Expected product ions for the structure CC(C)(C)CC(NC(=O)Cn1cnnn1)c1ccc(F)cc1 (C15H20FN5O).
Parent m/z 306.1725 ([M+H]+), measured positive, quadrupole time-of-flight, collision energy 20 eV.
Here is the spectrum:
MZ	Rel. Int.	label
72.056	13
73.040	4
100.051	38
109.045	94	C7H6F+
123.061	100	C8H8F+
179.124	20	C12H16F+
306.173	17	C15H21FN5O+
Collision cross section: 183.4
